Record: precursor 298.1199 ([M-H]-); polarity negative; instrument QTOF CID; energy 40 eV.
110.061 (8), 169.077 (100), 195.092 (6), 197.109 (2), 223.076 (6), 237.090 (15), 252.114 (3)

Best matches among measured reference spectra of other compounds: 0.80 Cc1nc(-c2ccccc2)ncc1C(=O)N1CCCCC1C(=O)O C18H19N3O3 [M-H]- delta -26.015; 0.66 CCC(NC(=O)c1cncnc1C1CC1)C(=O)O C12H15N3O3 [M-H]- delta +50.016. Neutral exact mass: 299.1270. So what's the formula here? C16H17N3O3. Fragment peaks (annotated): 169.077 C11H9N2-. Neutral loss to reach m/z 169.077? C5H7NO3. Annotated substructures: carboxylic acid; amide; benzene ring; pyrimidine. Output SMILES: Cc1nc(-c2ccccc2)ncc1C(=O)N(C)C(C)C(=O)O. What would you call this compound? 2-[N-methyl-1-(4-methyl-2-phenylpyrimidin-5-yl)formamido]propanoic acid.
